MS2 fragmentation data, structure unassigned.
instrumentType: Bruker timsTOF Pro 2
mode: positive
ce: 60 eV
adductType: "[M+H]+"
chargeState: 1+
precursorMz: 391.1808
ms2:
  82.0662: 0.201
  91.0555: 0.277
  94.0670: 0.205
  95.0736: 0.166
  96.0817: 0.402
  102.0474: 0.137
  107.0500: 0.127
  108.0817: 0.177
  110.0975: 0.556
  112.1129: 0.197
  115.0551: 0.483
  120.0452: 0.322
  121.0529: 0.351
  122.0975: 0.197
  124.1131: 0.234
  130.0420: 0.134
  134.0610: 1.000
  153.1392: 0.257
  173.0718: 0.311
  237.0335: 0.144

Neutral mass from [M+H]+: 391.1808 - 1.0073 = 390.1735 Da.
Formula: C19H26N4O3S, +2.5 ppm, RDBE 9 (one of 106 candidates at 10 ppm).
Interpreting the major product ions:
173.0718 C10H9N2O+, loss of C9H18N2O2S
153.1392 C9H17N2+, loss of C10H10N2O3S
124.1131 C8H14N+, loss of C11H13N3O3S
110.0975 C7H12N+, loss of C12H15N3O3S
96.0817 C6H10N+, loss of C13H17N3O3S
91.0555 C7H7+, loss of C12H20N4O3S
82.0662 C5H8N+, loss of C14H19N3O3S
Final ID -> COc1ccccc1-n1cc(S(=O)(=O)N2CCC3(CCCN(C)C3)C2)cn1 | C19H26N4O3S
